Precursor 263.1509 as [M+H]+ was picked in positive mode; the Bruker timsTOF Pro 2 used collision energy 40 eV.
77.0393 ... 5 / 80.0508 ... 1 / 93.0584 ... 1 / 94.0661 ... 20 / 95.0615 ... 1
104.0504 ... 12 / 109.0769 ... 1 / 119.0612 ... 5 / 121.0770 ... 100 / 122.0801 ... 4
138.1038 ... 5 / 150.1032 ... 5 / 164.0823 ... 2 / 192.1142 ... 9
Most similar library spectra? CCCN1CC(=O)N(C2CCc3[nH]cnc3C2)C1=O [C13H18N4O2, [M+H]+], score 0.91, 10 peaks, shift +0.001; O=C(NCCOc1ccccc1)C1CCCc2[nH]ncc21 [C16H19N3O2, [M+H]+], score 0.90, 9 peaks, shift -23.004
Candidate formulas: C10H19FN4O3 (-1.9 ppm), C13H18N4O2 (+2.5 ppm), C11H23N2O3P (-3.8 ppm), C13H26OS2 (+4.3 ppm), C8H18F4N4O (+7.4 ppm); 8 CHNOPSFCl formulas within 10 ppm
Formula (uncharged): C13H18N4O2
Putative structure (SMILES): CC(=O)N1CC(C(=O)NC2CCc3[nH]cnc3C2)C1
